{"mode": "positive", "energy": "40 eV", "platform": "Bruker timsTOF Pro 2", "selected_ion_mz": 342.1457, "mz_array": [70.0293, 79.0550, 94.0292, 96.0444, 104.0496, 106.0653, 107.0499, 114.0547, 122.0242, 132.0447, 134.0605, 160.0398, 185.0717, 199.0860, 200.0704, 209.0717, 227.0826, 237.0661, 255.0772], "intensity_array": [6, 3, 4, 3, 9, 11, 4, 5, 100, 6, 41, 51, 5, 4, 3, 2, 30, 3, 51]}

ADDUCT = [M+H]+
FORMULA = C18H19N3O4
FRAGMENTS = 255.0772 C14H11N2O3+; 227.0826 C13H11N2O2+; 160.0398 C9H6NO2+; 134.0605 C8H8NO+; 122.0242 C6H4NO2+; 106.0653 C7H8N+; 104.0496 C7H6N+; 70.0293 C3H4NO+
NEUTRAL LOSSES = C4H9NO (morpholine) to 255.0772
GROUPS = amide, benzene ring, pyridine, morpholine
SMILES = Cc1c(NC(=O)c2ccc(O)nc2)cccc1C(=O)N1CCOCC1
NAME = 6-hydroxy-N-[2-methyl-3-(morpholine-4-carbonyl)phenyl]pyridine-3-carboxamide
